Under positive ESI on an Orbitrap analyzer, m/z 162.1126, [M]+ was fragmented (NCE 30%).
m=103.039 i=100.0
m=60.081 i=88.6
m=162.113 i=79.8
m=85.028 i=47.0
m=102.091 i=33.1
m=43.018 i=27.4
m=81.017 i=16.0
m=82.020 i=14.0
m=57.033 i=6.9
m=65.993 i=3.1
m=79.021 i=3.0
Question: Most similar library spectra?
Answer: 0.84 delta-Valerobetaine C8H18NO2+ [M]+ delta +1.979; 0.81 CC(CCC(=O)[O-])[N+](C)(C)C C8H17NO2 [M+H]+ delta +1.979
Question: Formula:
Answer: C7H16NO3+
Question: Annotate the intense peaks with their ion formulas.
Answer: 103.039 C4H7O3+, 102.091 C5H12NO+, 85.028 C4H5O2+, 60.081 C3H10N+, 57.033 C3H5O+, 43.018 C2H3O+
Question: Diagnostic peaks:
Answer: 85.028 = acylcarnitine marker, 60.081 = protonated trimethylamine
Question: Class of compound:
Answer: Quaternary ammonium salts
Question: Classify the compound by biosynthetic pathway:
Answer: Fatty acids > Fatty esters
Question: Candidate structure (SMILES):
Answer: C[N+](C)(C)CC(O)CC(=O)O
Question: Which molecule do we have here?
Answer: L-carnitine
